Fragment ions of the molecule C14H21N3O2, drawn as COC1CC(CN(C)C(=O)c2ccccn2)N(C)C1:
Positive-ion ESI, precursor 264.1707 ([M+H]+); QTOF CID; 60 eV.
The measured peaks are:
# ABUNDANT
78.035 [C5H4N+], 80.051 [C5H6N+], 81.058 [C5H7N+], 82.066 [C5H8N+], 94.066 [C6H8N+], 96.082 [C6H10N+]
# LESS ABUNDANT
79.056 [C6H7+], 84.046 [C4H6NO+], 84.082 [C5H10N+], 98.061 [C5H8NO+], 128.108 [C7H14NO+]
# LOW ABUNDANCE
68.050 [C4H6N+], 70.068 [C4H8N+], 77.040 [C6H5+], 85.066 [C5H9O+], 88.076 [C4H10NO+], 98.097 [C6H12N+], 100.077 [C5H10NO+], 114.092 [C6H12NO+], 117.059
Collision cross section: 156.8
